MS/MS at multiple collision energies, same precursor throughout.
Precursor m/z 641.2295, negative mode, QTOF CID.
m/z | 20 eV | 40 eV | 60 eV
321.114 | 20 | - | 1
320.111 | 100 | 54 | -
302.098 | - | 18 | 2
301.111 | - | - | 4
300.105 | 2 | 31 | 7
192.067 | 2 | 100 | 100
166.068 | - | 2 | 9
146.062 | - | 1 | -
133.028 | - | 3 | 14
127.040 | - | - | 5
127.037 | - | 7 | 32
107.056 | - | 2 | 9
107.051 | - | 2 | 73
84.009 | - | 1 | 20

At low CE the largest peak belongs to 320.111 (C17H16F2NO3-); by high CE, 192.067 (C10H10NO3-) is largest.
Adduct: [2M-H]-
Fragments: 320.111 C17H16F2NO3-, 192.067 C10H10NO3-, 127.037 C7H5F2-, 107.051 C7H7O-, 84.009 C3H2NO2-
Formula: C17H17F2NO3
Smiles: O=C(Cc1cccc(O)c1)NCC(O)Cc1ccc(F)cc1F
